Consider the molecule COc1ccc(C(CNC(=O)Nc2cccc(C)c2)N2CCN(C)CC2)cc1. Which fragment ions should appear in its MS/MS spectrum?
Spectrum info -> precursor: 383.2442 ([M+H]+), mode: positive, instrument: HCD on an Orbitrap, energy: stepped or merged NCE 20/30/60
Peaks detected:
(150.0913 999) C9H12NO+
(283.1443 558) C17H19N2O2+
(118.0649 286) C8H8N+
(121.0646 218) C8H9O+
(383.2434 56) C22H31N4O2+
(135.0677 52) C8H9NO+
(91.0539 34) C7H7+
(123.0802 33) C8H11O+
